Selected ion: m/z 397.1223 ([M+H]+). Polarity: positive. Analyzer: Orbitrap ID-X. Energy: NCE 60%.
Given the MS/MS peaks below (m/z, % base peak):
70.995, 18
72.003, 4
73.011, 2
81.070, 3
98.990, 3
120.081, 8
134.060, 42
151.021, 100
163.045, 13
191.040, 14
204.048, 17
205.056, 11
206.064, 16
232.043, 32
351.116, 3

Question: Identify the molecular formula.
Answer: C21H20N2O4S
Question: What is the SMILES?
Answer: COc1cccc(-c2nc(C)c(C(=O)NC(Cc3ccccc3)C(=O)O)s2)c1
Question: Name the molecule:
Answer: EiM08-12838
